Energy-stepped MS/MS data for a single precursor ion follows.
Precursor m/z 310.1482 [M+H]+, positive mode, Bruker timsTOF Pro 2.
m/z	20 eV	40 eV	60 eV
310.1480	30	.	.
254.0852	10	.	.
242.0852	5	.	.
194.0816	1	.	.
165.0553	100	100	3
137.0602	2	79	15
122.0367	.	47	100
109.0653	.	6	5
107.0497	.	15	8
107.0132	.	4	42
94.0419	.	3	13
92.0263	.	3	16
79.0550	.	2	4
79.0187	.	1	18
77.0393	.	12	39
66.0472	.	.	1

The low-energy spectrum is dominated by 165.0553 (C9H9O3+), the high-energy spectrum by 122.0367 (C7H6O2+).
Formula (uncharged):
C16H23NO3S
Elucidated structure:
COc1cc(OC)cc(C(=O)N2CCSC(C)(C)CC2)c1
Known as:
4-(3,5-dimethoxybenzoyl)-7,7-dimethyl-1,4-thiazepane
